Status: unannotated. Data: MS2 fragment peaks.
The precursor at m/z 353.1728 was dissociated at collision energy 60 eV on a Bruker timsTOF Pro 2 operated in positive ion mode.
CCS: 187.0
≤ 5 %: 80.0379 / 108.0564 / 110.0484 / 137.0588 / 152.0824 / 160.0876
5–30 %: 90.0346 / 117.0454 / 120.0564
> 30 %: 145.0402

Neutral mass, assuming [M+H]+: 353.1728 - 1.0073 = 352.1655 Da.
Formula: C18H20N6O2, +2.1 ppm, RDBE 12 (one of 58 candidates at 10 ppm).
Which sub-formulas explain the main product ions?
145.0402 C8H5N2O+, loss of C10H16N4O
120.0564 C6H6N3+, loss of C12H15N3O2
117.0454 C7H5N2+, loss of C11H16N4O2
Give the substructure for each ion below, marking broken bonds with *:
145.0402 *C(=O)c1cnn2ccccc12
117.0454 *c1cnn2ccccc12
All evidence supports C18H20N6O2 with the connectivity COC1CC(CNC(=O)c2cnn3ccccc23)N(c2ccncn2)C1.
